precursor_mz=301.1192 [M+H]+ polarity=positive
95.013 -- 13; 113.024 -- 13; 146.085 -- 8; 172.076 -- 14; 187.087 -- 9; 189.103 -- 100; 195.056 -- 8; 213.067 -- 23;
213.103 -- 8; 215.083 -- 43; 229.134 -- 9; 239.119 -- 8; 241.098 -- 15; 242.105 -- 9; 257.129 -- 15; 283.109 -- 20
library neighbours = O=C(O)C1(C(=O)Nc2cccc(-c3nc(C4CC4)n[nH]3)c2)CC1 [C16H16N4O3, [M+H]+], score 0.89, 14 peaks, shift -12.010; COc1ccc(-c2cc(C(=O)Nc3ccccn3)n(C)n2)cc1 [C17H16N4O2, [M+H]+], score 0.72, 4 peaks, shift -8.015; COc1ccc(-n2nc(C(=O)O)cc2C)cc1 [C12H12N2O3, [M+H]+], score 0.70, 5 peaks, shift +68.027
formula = C16H16N2O4
neutral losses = H2O (water) to 283.109, CO2 (carbon dioxide) to 257.129
name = 1-{[3-(4,5-dimethyl-1,3-oxazol-2-yl)phenyl]carbamoyl}cyclopropane-1-carboxylic acid
smiles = Cc1nc(-c2cccc(NC(=O)C3(C(=O)O)CC3)c2)oc1C
instrument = Bruker timsTOF Pro 2
collision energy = 40 eV
ccs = 173.5
